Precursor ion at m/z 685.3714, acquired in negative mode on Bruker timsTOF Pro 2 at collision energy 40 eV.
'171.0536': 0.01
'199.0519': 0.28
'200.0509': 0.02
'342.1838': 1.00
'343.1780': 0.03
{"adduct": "[2M-H]-", "formula": "C19H25N3O3", "rdbe": "9", "groups": "alcohol; urea; benzene ring; pyridine", "smiles": "CN(CC1CCCCC1O)C(=O)NCc1cc(=O)[nH]c2ccccc12", "name": "3-[(2-hydroxycyclohexyl)methyl]-3-methyl-1-[(2-oxo-1,2-dihydroquinolin-4-yl)methyl]urea"}
